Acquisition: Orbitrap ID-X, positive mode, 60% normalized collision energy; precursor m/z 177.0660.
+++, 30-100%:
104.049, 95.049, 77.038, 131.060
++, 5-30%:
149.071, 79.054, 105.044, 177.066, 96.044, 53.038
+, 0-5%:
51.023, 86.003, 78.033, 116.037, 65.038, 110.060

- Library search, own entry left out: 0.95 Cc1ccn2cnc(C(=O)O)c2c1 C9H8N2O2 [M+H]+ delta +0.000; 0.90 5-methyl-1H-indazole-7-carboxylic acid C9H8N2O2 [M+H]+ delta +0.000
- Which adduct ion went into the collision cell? [M+H]+
- Anyone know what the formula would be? C9H8N2O2
- Formula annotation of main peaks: 149.071 C8H9N2O+; 131.060 C8H7N2+
- Which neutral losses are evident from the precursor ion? CO (carbon monoxide) to 149.071, CH2O2 (formic acid (or H2O + CO)) to 131.060
- Best-matching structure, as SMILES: Cc1ccn2cc(C(=O)O)nc2c1
